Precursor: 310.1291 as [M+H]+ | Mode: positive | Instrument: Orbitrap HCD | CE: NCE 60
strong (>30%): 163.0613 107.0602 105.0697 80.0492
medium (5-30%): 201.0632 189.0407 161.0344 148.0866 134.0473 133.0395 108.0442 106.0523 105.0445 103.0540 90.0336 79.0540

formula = C16H15N5O2
smiles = O=C(NCCc1ccccc1)Nc1ccc2[nH]nnc(=O)c2c1
